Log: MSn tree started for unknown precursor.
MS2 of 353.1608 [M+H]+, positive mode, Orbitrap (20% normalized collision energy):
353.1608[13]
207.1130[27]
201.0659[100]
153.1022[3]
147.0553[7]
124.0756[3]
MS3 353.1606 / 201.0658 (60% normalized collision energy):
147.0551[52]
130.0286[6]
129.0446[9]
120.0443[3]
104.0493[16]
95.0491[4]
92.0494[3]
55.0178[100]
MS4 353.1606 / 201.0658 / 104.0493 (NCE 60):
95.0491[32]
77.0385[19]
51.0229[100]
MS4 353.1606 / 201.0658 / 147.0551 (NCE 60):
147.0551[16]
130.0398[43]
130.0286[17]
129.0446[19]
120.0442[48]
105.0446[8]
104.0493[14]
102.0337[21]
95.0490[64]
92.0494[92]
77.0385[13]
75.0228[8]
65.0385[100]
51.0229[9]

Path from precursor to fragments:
C19H21N4O3+, minus C8H12N2O gives C11H9N2O2+, minus C4H3NO2 gives C7H6N+
C19H21N4O3+, minus C8H12N2O gives C11H9N2O2+, minus C3H2O gives C8H7N2O+
- Which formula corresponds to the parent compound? C19H20N4O3
- Assigned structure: Cc1cc(C2CCCN2C(=O)CCn2cnc3ccccc3c2=O)no1
- Annotated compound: 3-{3-[2-(5-methyl-1,2-oxazol-3-yl)pyrrolidin-1-yl]-3-oxopropyl}-3,4-dihydroquinazolin-4-one
